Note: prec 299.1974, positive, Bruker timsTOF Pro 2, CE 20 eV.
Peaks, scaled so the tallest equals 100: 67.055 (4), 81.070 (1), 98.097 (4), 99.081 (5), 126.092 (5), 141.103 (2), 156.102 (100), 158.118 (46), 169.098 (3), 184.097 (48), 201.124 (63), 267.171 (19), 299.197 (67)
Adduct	[M+H]+
Neutral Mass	298.1893
Candidate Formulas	C15H26N2O4 (+2.9 ppm), C15H26F4O (-6.2 ppm), C9H27N6O3P (+6.4 ppm); 16 CHNOPSFCl formulas within 10 ppm
Formula	C15H26N2O4
Fragments	267.171 C14H23N2O3+, 201.124 C9H17N2O3+, 184.097 C9H14NO3+, 158.118 C8H16NO2+, 156.102 C8H14NO2+
Neutral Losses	CH4O (methanol) to 267.171
Smiles	COCC(NC(=O)N1CC(C)C(C)(C(=O)OC)C1)C1CC1
